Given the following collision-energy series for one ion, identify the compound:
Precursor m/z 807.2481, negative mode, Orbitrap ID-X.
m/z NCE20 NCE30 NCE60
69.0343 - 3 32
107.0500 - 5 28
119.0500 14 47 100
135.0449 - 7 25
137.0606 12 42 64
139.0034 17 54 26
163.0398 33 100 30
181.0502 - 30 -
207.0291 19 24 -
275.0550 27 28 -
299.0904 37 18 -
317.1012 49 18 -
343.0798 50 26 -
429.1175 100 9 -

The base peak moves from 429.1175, C22H21O9-, at the lowest energy to 119.0500, C8H7O-, at the highest.
1. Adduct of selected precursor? [M-H]-
2. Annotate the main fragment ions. 429.1175 C22H21O9-; 343.0798 C18H15O7-; 317.1012 C17H17O6-; 299.0904 C17H15O5-; 275.0550 C14H11O6-; 181.0502 C9H9O4-; 163.0398 C9H7O3-; 139.0034 C6H3O4-
3. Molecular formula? C41H44O17
4. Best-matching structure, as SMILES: O=C(C=Cc1ccccc1)OCC=C1C(OC2OC(CO)C(O)C(O)C2O)OC=C(C(=O)OCCc2ccc(O)c(O)c2)C1CC(=O)OCCc1ccc(O)c(O)c1
